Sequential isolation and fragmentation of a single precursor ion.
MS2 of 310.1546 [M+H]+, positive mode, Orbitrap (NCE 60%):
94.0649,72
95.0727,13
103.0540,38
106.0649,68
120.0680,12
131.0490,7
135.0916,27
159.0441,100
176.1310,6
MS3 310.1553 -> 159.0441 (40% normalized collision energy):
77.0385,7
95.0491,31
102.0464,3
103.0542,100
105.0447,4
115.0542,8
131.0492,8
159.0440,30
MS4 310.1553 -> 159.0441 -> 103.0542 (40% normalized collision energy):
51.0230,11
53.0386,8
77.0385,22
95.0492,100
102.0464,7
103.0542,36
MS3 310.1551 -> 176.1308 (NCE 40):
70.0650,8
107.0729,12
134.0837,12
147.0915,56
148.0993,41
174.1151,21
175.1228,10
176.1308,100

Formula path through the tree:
C18H20N3O2+ -(C8H13N3)-> C10H7O2+ -(C2O2)-> C8H7+
1. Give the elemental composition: C18H19N3O2
2. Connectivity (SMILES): Cc1c(C(=O)NCc2cccc(N(C)C)n2)oc2ccccc12
